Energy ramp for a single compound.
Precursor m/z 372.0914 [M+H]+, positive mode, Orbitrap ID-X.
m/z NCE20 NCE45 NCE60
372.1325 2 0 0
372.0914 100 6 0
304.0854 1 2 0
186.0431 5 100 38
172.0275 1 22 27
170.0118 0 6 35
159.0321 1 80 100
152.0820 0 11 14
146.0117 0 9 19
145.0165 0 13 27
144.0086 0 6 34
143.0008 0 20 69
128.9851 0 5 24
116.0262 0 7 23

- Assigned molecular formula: C16H16ClF2N3O3
- Annotation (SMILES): n1c(OC)ncc(Cl)c1N1CCOC(c2ccc(OC(F)F)cc2)C1
